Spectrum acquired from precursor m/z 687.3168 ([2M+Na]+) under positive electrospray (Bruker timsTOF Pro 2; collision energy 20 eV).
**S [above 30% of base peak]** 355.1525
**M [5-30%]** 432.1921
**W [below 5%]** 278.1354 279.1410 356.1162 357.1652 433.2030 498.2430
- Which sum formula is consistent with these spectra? C20H20N4O
- Total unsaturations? 13
